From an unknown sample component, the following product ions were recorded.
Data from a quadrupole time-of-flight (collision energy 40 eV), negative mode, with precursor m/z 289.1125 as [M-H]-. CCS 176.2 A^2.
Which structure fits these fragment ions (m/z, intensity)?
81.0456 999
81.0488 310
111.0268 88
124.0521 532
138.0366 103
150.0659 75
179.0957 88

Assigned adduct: [M-H]-. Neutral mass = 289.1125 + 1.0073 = 290.1198 Da.
Of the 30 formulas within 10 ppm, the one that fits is C14H18N4OS (-1.2 ppm, RDBE 8).
Diagnostic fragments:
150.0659 C7H8N3O-, loss of C7H9NS
124.0521 C5H6N3O-, loss of C9H11NS
111.0268 C6H7S-, loss of C8H10N4O
81.0456 C4H5N2-, loss of C10H12N2OS
The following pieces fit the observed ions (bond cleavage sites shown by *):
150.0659 *CCNC(=O)c1cc(C)n[nH]1
124.0521 *NC(=O)c1cc(C)n[nH]1
81.0456 *c1cc(C)n[nH]1
Correct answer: Cc1cc(C(=O)NCCN2CCc3sccc3C2)[nH]n1 with formula C14H18N4OS
